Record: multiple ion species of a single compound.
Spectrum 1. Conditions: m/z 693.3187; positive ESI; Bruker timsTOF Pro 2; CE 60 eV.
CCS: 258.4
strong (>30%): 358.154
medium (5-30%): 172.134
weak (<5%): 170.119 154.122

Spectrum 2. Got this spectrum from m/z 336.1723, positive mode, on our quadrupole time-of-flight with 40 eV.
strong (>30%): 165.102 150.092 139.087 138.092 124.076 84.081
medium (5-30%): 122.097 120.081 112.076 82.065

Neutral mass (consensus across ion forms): 335.1647 from 693.3187 as [2M+Na]+, 335.1650 from 336.1723 as [M+H]+
Molecular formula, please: C17H22FN3O3. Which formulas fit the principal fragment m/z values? from the [2M+Na]+ precursor, 358.154 C17H22FN3NaO3+, 172.134 C9H18NO2+. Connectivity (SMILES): COCC(O)CN1CCCCC1c1nnc(-c2ccccc2F)o1. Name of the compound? (2S)-1-{2-[5-(2-fluorophenyl)-1,3,4-oxadiazol-2-yl]piperidin-1-yl}-3-methoxypropan-2-ol.
